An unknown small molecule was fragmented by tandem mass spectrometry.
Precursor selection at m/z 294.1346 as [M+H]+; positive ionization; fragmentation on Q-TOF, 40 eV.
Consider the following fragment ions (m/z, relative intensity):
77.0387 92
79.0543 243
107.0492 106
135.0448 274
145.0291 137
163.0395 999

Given [M+H]+, one obtains M = 294.1346 - 1.0073 = 293.1273 Da.
Got 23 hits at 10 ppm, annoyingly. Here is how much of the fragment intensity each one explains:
C8H17ClFN9 -2.1 ppm, 100%
C15H19NO5 +3.4 ppm, 100%
C13H16FN5O2 -5.0 ppm, 100%
Rather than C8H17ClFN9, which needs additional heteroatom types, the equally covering C15H19NO5 is selected (+3.4 ppm, RDBE 7).
Interpreting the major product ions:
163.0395 C9H7O3+, loss of C6H13NO2
145.0291 C9H5O2+, loss of C6H15NO3
135.0448 C8H7O2+, loss of C7H13NO3
107.0492 C7H7O+, loss of C8H13NO4
79.0543 C6H7+, loss of C9H13NO5
77.0387 C6H5+, loss of C9H15NO5; phenyl
Rough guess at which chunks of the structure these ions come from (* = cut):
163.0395 *C(=O)c1cccc(C(=O)O)c1C
145.0291 *C(=O)c1cccc(C(*)=O)c1C
135.0448 *c1cccc(C(=O)O)c1C
Confirmed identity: 3-({[3-(hydroxymethyl)oxolan-3-yl]methyl}carbamoyl)-2-methylbenzoic acid, C15H19NO5, Cc1c(C(=O)O)cccc1C(=O)NCC1(CO)CCOC1
